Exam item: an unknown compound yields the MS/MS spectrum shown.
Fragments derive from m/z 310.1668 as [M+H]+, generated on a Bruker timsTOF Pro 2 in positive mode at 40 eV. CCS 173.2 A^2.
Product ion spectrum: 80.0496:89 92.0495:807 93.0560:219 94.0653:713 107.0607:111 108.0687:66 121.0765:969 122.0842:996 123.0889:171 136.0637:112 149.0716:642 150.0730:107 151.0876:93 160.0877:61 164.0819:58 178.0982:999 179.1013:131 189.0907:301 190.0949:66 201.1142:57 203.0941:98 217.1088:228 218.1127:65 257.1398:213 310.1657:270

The [M+H]+ assignment implies a neutral mass of 310.1668 - 1.0073 = 309.1595 Da.
Filtering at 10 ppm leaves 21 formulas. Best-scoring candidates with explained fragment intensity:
C17H19N5O +1.8 ppm, 90%
C14H20FN5O2 -1.9 ppm, 89%
C15H24N3O2P -3.5 ppm, 83%
C14H23N5OS -9.1 ppm, 88%
Candidate C17H19N5O preferred (+1.8 ppm, RDBE 11); candidates such as C14H20FN5O2 achieve the same coverage only with more heteroatom kinds.
Can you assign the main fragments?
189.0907 C10H11N3O+, loss of C7H9N2
178.0982 C9H12N3O+, loss of C8H8N2
149.0716 C8H9N2O+, loss of C9H11N3
122.0842 C7H10N2+, loss of C10H10N3O
121.0765 C7H9N2+, loss of C10H11N3O
94.0653 C6H8N+, loss of C11H12N4O
92.0495 C6H6N+, loss of C11H14N4O
Substructures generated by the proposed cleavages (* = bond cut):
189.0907 *C(=O)N(CCC#N)Cc1cccnc1
149.0716 *C(=O)c1ccnc(N(C)C)c1
122.0842 *c1ccnc(N(C)C)c1
121.0765 *c1ccnc(N(C)C)c1
The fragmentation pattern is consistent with CN(C)c1cc(C(=O)N(CCC#N)Cc2cccnc2)ccn1, formula C17H19N5O.
